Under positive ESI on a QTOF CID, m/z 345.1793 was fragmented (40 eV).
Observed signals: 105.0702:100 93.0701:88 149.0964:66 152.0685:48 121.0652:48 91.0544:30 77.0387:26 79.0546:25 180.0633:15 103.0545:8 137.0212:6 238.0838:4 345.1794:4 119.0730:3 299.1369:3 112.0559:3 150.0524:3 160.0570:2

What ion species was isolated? [M+H]+
m/z 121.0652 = C8H9O+
Which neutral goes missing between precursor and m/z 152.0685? C11H15NO2
Which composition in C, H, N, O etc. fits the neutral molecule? C17H23F3N2O2
Unsaturation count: 6
Please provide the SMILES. CCOCc1ccc(CNC(=O)C2CN(C)CC2C(F)(F)F)cc1
